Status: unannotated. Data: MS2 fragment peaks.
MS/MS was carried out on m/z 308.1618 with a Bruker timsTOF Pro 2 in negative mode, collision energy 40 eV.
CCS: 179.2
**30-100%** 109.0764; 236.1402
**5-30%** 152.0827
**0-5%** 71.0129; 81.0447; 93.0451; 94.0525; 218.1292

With [M-H]- as the ion type, we get M = 308.1618 + 1.0073 = 309.1691.
Accurate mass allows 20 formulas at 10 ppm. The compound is C15H23N3O4 (+0.7 ppm, 6 rings plus double bonds).
Formulas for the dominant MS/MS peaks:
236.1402 C12H18N3O2-, loss of C3H4O2
152.0827 C7H10N3O-, loss of C8H12O3
109.0764 C6H9N2-, loss of C9H13NO4
So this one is 3-{N-[(oxolan-2-yl)methyl]-1-[5-(propan-2-yl)-1H-pyrazol-3-yl]formamido}propanoic acid, C15H23N3O4, with SMILES CC(C)c1cc(C(=O)N(CCC(=O)O)CC2CCCO2)n[nH]1.
